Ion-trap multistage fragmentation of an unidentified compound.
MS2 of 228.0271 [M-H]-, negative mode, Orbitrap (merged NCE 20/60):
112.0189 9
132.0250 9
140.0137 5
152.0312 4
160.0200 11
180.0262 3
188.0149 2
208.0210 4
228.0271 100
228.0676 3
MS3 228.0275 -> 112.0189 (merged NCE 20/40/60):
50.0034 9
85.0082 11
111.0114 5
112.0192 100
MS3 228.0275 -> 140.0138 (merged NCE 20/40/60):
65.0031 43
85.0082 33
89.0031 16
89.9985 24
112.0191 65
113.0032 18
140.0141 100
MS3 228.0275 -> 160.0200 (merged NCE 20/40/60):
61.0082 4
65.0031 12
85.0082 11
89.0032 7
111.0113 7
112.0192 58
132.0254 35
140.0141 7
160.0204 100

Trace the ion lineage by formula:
C10H5F3NO2- -(C2H3F3O2)-> C8H2N-
C10H5F3NO2- -(CH3F3O)-> C9H2NO-
C10H5F3NO2- -(CH2F2O)-> C9H3FNO-
Top-ranked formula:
C10H6F3NO2
SMILES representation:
Nc1ccc2c(C(F)(F)F)cc(=O)oc2c1
